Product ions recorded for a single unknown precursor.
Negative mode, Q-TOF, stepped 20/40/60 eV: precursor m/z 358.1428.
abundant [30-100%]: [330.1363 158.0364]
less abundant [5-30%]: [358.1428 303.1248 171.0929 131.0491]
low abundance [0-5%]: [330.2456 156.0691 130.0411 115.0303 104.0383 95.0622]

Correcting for [M-H]-, the parent compound comes out at 358.1428 + 1.0073 = 359.1501 Da.
10 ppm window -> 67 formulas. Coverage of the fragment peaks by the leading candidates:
C13H22ClF4N5 +0.3 ppm, 86%
C19H17N7O +1.7 ppm, 97%
C19H25N3S2 +3.0 ppm, 70%
C11H27ClN5O4P +3.2 ppm, 91%
C11H21N9O3S +3.5 ppm, 97%
Equal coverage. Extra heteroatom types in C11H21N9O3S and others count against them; C19H17N7O stands (+1.7 ppm, RDBE 15).
MS2 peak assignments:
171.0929 C11H11N2-, loss of C8H5N5O
95.0622 C5H7N2-, loss of C14H9N5O
In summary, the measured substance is Cc1cc(C)n(-c2ccc(C(=O)Nc3ccc(-n4cnnn4)cc3)cc2)n1, of composition C19H17N7O.
